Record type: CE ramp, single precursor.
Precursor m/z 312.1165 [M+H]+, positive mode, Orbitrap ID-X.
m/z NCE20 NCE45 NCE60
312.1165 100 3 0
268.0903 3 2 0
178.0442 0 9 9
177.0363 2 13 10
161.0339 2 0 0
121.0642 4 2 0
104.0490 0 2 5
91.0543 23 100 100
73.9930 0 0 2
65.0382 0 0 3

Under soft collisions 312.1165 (C17H18N3OS+) leads; under hard collisions 91.0543 (C7H7+) leads.
Q: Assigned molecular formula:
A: C17H17N3OS
Q: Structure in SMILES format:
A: OCCn1c(SCc2ccccc2)nnc1-c1ccccc1
